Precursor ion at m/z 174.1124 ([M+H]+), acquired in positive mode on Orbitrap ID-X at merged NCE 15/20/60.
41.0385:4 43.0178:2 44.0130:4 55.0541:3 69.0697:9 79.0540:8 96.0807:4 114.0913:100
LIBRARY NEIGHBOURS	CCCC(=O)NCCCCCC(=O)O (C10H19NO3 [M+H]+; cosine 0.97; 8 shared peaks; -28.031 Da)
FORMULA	C8H15NO3
FRAGMENTS	114.0913 C6H12NO+, 79.0540 C6H7+, 69.0697 C5H9+
NEUTRAL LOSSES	C2H4O2 (acetic acid) to 114.0913
CLASS	Fatty Acyls / Fatty acids and conjugates
SMILES	CC(=O)NCCCCCC(=O)O
NAME	6-Acetamidohexanoic acid
